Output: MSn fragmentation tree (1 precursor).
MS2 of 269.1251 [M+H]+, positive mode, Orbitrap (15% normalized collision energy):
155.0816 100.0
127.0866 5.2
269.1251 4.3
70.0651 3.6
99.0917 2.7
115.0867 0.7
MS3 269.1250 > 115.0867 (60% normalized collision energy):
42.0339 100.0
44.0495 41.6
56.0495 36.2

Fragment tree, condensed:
C11H17N4O4+ -(C6H6N2O3)-> C5H11N2O+
Chemical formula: C11H16N4O4
Class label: Carboxylic acids and derivatives / Amino acids, peptides, and analogues
Best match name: Dexrazoxane
Elucidated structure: CC(CN1CC(=O)NC(=O)C1)N1CC(=O)NC(=O)C1
